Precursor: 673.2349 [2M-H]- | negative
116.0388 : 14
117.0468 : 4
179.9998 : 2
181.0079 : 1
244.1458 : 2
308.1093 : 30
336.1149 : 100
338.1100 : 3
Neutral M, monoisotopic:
337.1209
Identify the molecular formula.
C14H19N5O3S
What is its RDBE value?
8
What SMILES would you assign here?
CC1CC(CNS(=O)(=O)c2cccc(-n3cnnn3)c2)CCO1
Which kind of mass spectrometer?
Bruker timsTOF Pro 2
Which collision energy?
20/40/60 eV combined
Collision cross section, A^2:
246.3
